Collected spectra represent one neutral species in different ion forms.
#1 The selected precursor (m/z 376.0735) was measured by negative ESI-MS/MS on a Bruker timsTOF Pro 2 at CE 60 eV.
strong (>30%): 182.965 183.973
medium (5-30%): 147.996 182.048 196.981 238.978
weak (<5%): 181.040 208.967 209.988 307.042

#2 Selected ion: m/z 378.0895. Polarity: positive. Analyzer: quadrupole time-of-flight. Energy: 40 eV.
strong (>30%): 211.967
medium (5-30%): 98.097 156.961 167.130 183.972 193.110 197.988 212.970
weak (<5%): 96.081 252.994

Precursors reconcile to 377.0808 from 376.0735 as [M-H]-, 377.0822 from 378.0895 as [M+H]+.
formula: C17H17Cl2N5O
fragments: from the [M+H]+ precursor, 211.967 C9H4Cl2NO+; 183.972 C8H4Cl2N+; 167.130 C8H15N4+; 98.097 C6H12N+
smiles: O=C(c1cc2c(Cl)c(Cl)ccc2[nH]1)N1CCCC(Cn2ccnn2)C1
name: 4,5-dichloro-2-{3-[(1H-1,2,3-triazol-1-yl)methyl]piperidine-1-carbonyl}-1H-indole
